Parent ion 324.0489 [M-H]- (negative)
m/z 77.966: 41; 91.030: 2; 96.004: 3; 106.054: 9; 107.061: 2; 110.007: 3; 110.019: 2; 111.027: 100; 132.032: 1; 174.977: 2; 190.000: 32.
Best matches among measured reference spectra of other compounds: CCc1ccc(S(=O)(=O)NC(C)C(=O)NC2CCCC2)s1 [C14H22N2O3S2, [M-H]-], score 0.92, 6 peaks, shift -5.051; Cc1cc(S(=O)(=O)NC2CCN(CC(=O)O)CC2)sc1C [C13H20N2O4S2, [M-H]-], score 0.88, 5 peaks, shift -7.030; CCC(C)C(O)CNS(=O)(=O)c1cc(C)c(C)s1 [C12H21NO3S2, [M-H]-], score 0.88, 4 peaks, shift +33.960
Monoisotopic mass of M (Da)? 325.0555
So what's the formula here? C13H15N3O3S2
State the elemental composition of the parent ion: C13H14N3O3S2-
Structural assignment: CCc1ccc(S(=O)(=O)Nc2cccc(NC(N)=O)c2)s1
Which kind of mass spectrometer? Bruker timsTOF Pro 2
Collision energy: 60 eV
CCS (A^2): 172.8
